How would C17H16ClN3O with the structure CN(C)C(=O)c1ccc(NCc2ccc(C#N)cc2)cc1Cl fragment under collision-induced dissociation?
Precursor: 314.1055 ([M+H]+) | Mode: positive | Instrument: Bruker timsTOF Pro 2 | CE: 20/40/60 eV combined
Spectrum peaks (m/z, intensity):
strong (>30%): 116.0503 269.0485 314.1061
medium (5-30%): 72.0460 89.0399
weak (<5%): 152.9984
CCS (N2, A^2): 181.8
